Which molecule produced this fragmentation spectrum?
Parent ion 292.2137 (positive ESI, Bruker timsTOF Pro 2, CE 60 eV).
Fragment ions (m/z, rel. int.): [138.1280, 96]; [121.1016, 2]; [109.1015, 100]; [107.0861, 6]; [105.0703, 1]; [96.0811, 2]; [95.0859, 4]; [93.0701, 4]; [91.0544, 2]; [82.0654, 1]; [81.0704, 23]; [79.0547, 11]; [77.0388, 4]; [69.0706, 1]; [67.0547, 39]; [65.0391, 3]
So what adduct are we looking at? [M+H]+. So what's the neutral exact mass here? 291.2059. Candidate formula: C15H25N5O. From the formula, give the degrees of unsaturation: 6. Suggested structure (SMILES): CCn1cc(CNC(=O)C2NCCC3CCCCC32)nn1.
